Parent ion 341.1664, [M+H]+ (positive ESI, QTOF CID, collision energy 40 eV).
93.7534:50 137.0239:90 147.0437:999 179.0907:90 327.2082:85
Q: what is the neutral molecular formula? C20H21FN2O2. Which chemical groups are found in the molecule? amide; aniline nitrogen; benzene ring; piperidine; aryl fluoride. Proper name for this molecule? 1-(2,3-dihydro-1-benzofuran-5-carbonyl)-N-(4-fluorophenyl)piperidin-4-amine. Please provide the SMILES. O=C(c1ccc2c(c1)CCO2)N1CCC(Nc2ccc(F)cc2)CC1.
